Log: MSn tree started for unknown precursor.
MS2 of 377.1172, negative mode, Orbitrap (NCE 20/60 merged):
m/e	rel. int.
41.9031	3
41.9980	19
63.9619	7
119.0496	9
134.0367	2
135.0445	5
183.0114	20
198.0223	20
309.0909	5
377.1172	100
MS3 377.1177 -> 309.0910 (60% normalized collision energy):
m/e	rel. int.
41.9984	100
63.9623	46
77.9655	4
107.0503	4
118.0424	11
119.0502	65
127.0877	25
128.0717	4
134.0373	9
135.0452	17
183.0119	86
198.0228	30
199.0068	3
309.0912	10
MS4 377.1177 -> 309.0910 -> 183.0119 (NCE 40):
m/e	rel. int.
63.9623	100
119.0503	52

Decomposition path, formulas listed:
C18H21N2O5S- -(C4H4O)-> C14H17N2O4S- -(C6H10N2O)-> C8H7O3S-
{"adduct": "[M-H]-", "formula": "C18H22N2O5S", "smiles": "O=C(NS(=O)(=O)c1ccc2c(c1)CCO2)C1CCN(C(=O)C2CC2)CC1"}
